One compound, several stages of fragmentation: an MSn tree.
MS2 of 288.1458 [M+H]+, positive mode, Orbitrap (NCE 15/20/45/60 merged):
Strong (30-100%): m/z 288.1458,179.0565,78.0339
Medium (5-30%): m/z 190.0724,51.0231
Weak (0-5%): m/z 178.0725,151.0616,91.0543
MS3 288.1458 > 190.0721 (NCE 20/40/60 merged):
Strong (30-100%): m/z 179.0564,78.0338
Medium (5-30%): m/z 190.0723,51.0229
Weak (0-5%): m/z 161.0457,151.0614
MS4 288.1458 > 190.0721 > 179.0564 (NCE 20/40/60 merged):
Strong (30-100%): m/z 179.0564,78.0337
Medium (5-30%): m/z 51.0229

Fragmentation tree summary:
C14H18N5O2+ -(C6H10O)-> C8H8N5O+
{"formula": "C14H17N5O2", "smiles": "Cn1nnc2c(C(=O)N3CCC4(CCOC4)C3)ccnc21"}
